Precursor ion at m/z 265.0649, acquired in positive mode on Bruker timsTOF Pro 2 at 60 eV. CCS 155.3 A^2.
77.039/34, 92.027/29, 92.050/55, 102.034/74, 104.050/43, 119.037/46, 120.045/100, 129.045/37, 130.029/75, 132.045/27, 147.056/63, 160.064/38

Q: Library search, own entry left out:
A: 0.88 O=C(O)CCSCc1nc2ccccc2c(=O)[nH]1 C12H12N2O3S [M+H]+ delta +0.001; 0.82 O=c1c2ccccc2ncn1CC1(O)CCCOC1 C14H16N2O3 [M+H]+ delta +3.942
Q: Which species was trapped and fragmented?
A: [M+H]+
Q: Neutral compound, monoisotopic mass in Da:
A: 264.0569
Q: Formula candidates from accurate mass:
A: C12H12N2O3S (+2.9 ppm), C9H16ClF3OS (+5.2 ppm), C7H13ClN6OS (+6.1 ppm), C8H12N2O8 (-6.6 ppm), C6H12ClF3N4O2 (-9.3 ppm); 41 CHNOPSFCl formulas within 10 ppm
Q: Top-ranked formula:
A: C12H12N2O3S
Q: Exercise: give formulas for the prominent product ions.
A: 160.064 C9H8N2O+; 147.056 C8H7N2O+; 130.029 C8H4NO+
Q: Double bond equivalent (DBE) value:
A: 8
Q: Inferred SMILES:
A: CC(SCc1nc2ccccc2c(=O)[nH]1)C(=O)O
Q: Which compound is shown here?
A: 2-{[(4-oxo-3,4-dihydroquinazolin-2-yl)methyl]sulfanyl}propanoic acid
